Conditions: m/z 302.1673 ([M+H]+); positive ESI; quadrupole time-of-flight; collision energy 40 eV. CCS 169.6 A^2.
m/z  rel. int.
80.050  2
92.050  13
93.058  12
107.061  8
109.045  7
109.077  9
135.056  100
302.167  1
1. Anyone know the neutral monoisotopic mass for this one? 301.1590
2. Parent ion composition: C17H21FN3O+
3. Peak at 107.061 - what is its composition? C6H7N2+
4. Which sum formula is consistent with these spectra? C17H20FN3O
5. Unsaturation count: 9
6. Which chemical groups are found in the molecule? urea, benzene ring, pyridine, aryl fluoride
7. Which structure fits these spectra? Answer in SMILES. CC(C)(CNC(=O)NCc1cccnc1)c1ccccc1F
